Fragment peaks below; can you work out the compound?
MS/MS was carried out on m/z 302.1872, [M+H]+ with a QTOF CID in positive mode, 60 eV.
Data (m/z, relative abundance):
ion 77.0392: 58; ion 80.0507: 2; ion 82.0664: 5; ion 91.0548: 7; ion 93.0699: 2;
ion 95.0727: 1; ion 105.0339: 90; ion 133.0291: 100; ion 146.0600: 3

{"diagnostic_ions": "105.0339 = benzoyl; 91.0548 = benzyl/tropylium; 77.0392 = phenyl", "formula": "C17H23N3O2", "smiles": "c1(C(=O)NC2CC(N)C23CCC3)cccc2c1OCCNC2"}
